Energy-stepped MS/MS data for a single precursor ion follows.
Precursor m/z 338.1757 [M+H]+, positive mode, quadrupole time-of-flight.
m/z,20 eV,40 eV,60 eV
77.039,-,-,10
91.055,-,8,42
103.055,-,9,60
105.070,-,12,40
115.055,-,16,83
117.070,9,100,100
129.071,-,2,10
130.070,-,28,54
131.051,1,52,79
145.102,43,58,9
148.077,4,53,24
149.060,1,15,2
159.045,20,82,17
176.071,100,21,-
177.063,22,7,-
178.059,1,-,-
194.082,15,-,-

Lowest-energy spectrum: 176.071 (C10H10NO2+) on top. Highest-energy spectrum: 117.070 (C9H9+) on top.
1. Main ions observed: 194.082 C10H12NO3+, 176.071 C10H10NO2+, 159.045 C10H7O2+, 149.060 C9H9O2+, 148.077 C9H10NO+, 145.102 C11H13+, 131.051 C9H7O+, 117.070 C9H9+
2. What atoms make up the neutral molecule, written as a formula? C21H23NO3
3. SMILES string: Cc1ccccc1C1(NC(=O)CCc2ccccc2C(=O)O)CCC1
